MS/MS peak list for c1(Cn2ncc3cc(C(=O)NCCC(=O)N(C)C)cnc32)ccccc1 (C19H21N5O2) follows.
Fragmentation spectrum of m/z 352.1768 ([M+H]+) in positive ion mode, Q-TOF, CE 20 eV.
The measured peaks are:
100.076   92 C5H10NO+, 236.082   714 C14H10N3O+, 265.108   22 C15H13N4O+, 307.119   1000 C17H15N4O2+, 352.177   231 C19H22N5O2+
Ion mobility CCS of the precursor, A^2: 195.2
